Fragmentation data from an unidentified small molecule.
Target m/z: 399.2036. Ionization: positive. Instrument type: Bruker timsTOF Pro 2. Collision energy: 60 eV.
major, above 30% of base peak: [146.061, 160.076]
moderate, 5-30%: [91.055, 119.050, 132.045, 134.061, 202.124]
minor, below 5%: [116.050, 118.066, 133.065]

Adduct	[M+H]+
Formula	C21H26N4O4
Groups	amide; lactam; imide; urea; benzene ring; piperidine
Smiles	CC(C)CC(C(=O)N1CCCC2(C1)NC(=O)NC2=O)N1Cc2ccccc2C1=O
